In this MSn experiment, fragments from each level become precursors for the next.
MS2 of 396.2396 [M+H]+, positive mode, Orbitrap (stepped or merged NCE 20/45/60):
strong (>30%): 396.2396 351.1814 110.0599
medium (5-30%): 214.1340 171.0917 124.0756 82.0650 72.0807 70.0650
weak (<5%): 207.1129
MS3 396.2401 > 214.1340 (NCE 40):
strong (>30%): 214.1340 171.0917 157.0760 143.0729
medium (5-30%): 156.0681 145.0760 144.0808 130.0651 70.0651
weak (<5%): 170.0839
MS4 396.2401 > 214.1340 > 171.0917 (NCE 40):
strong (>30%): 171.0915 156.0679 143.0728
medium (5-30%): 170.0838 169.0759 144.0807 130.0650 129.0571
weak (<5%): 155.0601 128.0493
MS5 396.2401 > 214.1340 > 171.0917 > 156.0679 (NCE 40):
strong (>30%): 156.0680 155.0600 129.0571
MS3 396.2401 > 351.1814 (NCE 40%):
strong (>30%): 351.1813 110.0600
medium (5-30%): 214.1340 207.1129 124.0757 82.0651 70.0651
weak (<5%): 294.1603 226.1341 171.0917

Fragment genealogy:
C22H30N5O2+ -(C9H14N2O2)-> C13H16N3+ -(C2H5N)-> C11H11N2+ -(CH3)-> C10H8N2+
C22H30N5O2+ -(C2H7N)-> C20H23N4O2+
- Molecular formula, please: C22H29N5O2
- Can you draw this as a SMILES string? C1CN(c2ccnc3ccccc23)CCN1C(=O)C1CC(=O)N(CCN(C)C)C1
